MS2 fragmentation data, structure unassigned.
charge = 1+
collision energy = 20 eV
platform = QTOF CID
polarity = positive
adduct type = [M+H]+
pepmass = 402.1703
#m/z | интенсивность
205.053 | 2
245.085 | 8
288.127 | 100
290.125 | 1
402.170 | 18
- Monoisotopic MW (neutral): 401.1619
- Precursor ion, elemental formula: C20H25ClN5O2+
- What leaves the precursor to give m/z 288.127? C4H6N2O2
- State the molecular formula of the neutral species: C20H24ClN5O2
- What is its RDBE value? 11
- Top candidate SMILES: COCc1noc(CN2Cc3cnn(-c4ccccc4Cl)c3CC(C)(C)C2)n1
